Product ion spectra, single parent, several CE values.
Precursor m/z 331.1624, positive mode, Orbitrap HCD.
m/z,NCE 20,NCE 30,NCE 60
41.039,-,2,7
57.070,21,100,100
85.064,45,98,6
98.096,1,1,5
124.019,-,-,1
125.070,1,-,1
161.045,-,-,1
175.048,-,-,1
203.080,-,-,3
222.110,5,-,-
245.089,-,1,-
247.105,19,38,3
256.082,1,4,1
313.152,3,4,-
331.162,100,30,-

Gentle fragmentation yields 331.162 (C16H22F3N2O2+) as the main ion, while stronger fragmentation makes 57.070 (C4H9+) the main ion.
- Ion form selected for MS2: [M+H]+
- Give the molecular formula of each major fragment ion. 247.105 C11H14F3N2O+; 85.064 C5H9O+; 57.070 C4H9+
- Best-fit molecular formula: C16H21F3N2O2
- Identify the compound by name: 3-methyl-N-[2-morpholin-4-yl-5-(trifluoromethyl)phenyl]butanamide
- Give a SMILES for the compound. CC(C)CC(=O)Nc1cc(C(F)(F)F)ccc1N1CCOCC1
